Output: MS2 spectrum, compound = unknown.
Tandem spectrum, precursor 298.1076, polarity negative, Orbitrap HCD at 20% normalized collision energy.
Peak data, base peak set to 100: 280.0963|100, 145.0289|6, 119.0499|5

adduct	[M-H]-
formula	C17H17NO4
smiles	O=C(C=Cc1ccc(O)cc1)NCC(O)c1ccc(O)cc1
name	N-trans-p-Coumaroyloctopamine
